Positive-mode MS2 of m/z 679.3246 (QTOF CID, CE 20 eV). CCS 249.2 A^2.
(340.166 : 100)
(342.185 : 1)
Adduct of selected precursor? [2M+H]+
Neutral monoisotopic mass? 339.1583
Formula: C19H21N3O3
Annotated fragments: 340.166 C19H22N3O3+
